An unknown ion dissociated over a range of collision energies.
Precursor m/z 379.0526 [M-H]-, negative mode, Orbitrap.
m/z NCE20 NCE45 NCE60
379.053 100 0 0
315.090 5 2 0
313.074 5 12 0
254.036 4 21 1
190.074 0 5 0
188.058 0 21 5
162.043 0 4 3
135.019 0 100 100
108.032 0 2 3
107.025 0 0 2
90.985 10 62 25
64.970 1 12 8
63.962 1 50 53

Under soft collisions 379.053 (C17H16ClN2O4S-) leads; under hard collisions 135.019 (C6H3N2O2-) leads.
State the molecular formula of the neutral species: C17H17ClN2O4S. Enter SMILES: C1CC(C(=O)Nc2ccc(=O)n(Cc3ccccc3Cl)c2)CS1(=O)=O.
